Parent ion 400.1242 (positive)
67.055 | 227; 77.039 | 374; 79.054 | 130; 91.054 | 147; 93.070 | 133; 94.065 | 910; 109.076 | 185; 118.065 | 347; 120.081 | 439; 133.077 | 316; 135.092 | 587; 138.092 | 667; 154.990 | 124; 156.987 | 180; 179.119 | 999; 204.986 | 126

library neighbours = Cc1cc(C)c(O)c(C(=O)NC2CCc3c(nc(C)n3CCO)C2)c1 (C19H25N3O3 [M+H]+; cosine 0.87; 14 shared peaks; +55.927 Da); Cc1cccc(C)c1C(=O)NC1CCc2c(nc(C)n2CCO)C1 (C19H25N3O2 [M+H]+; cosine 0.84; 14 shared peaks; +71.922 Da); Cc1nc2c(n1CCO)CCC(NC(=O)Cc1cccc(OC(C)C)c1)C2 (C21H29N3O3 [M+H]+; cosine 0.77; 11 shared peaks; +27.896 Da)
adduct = [M+H]+
neutral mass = 399.1161
formula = C18H20ClF2N3O3
fragments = 204.986 C8H4ClF2O2+; 138.092 C8H12NO+; 135.092 C8H11N2+; 133.077 C8H9N2+; 120.081 C8H10N+; 118.065 C8H8N+; 109.076 C6H9N2+; 77.039 C6H5+
groups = amide; alcohol; benzene ring; imidazole; aryl chloride
smiles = Cc1nc2c(n1CCO)CCC(NC(=O)c1cc(Cl)ccc1OC(F)F)C2
instrument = Bruker timsTOF Pro 2
collision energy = 60 eV
ccs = 189.3
